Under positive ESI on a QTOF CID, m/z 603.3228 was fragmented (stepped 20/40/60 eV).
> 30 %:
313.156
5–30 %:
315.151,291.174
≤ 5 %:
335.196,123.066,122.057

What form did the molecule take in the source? [2M+Na]+
Which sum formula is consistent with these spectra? C13H26N2O3S
What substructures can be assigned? amide, sulfonamide, piperidine
Elucidated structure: CC1CC(C)C(C)N(S(=O)(=O)C(C)C(=O)N(C)C)C1
